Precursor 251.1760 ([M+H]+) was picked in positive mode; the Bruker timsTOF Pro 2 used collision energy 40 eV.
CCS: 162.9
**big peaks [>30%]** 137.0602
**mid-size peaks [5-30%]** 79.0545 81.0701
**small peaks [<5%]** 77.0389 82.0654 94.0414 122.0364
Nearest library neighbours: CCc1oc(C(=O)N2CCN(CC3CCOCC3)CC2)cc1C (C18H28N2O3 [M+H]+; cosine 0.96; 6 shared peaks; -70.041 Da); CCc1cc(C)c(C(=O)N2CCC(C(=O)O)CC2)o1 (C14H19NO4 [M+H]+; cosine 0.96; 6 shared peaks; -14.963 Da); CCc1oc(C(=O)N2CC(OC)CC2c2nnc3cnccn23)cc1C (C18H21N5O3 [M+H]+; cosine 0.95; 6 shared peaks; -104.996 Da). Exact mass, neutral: 250.1681. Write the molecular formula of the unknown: C14H22N2O2. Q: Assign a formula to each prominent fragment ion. 137.0602 C8H9O2+; 122.0364 C7H6O2+; 81.0701 C6H9+; 79.0545 C6H7+. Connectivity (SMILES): CCc1oc(C(=O)N2CCC(CNC)C2)cc1C.
